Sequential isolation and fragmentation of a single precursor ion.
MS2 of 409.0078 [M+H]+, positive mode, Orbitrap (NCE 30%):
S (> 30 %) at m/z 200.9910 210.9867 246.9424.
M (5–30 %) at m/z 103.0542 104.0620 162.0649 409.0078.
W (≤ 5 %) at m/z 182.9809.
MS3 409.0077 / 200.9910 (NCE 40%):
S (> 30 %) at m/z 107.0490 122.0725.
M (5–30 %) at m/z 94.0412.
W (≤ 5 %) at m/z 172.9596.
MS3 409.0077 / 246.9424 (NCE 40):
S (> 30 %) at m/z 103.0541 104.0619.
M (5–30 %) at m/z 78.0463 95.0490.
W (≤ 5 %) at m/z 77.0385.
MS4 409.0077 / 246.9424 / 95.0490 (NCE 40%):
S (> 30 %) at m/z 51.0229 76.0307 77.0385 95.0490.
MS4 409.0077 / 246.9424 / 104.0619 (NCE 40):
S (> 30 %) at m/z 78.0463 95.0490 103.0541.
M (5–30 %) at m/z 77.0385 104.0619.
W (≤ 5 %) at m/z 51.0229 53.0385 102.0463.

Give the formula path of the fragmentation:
C14H14BrN6O2S+, minus C6H6N6 gives C8H8BrO2S+, minus BrO2S gives C8H8+
FORMULA	C14H13BrN6O2S
SMILES	CCc1cc(S(=O)(=O)Nc2ncnn2-c2ncccn2)ccc1Br
